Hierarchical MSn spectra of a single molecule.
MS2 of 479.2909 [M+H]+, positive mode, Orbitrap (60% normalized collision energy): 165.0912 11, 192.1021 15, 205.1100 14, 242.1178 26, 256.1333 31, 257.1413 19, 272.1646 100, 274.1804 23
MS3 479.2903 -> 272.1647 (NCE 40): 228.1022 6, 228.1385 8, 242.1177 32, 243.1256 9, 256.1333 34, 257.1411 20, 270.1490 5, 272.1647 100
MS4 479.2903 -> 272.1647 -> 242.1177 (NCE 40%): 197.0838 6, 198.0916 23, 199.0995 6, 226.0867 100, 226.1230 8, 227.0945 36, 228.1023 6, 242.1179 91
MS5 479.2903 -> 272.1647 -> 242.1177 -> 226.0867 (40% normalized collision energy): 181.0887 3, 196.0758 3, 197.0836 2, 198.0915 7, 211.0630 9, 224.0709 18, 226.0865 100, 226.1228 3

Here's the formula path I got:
C29H39N2O4+ -(C12H17NO2)-> C17H22NO2+ -(C2H6)-> C15H16NO2+ -(CH4)-> C14H12NO2+
FORMULA	C29H38N2O4
CLASS	Emetine alkaloids
SMILES	CCC1CN2CCc3cc(OC)c(OC)cc3C2CC1CC1=NCCc2cc(OC)c(OC)cc21
